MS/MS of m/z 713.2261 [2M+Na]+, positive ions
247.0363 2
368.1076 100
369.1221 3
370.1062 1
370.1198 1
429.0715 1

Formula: C19H17F2NO3
Precursor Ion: C38H34F4N2NaO6+
Instrument: Bruker timsTOF Pro 2
Collision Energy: 40 eV
Ccs: 251.5
